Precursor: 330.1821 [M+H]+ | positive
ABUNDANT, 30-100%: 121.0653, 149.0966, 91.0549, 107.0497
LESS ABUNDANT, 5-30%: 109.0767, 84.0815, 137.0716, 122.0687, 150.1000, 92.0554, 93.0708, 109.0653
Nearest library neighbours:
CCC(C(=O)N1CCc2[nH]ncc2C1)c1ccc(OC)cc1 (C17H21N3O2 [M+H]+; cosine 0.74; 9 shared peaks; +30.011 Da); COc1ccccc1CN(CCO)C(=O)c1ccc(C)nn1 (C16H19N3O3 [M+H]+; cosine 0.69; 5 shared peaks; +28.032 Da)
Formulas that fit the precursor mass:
C9H25FN7O3P (+2.3 ppm), C18H23N3O3 (+2.7 ppm), C16H25F2N3S (+3.3 ppm), C13H29F2N3S2 (-6.9 ppm); 35 CHNOPSFCl formulas within 10 ppm
Top-ranked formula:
C18H23N3O3
Index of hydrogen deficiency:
9
Deduced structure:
CCC(Oc1ccccc1C)C(=O)NC1(c2ncon2)CCCC1
Instrument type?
Bruker timsTOF Pro 2
CE:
40 eV
Collision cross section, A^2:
175.1
